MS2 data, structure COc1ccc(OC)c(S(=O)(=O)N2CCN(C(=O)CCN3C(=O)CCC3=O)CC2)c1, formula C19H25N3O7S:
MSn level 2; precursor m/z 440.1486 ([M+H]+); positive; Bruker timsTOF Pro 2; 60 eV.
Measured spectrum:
77.039:51 84.045:42 85.076:95 86.084:10 92.026:21 94.042:12 98.061:14 100.041:25 107.050:45 109.065:36 112.040:62 125.060:13 126.056:100 137.060:10 138.067:10 154.050:85
Ion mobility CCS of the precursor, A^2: 193.6
